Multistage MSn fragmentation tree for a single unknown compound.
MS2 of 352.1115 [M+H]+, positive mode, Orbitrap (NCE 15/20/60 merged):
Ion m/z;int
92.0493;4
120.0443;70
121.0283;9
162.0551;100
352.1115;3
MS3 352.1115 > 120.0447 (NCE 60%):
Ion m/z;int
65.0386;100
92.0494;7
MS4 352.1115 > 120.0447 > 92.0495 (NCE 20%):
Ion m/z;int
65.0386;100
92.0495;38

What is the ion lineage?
C19H18N3O2S+ -(C12H12N2OS)-> C7H6NO+ -(CO)-> C6H6N+
{"formula": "C19H17N3O2S", "class": "Benzene and substituted derivatives / Anilides", "smiles": "CC(=O)Nc1ccc(C(=O)Nc2cc(-c3cccs3)ccc2N)cc1"}
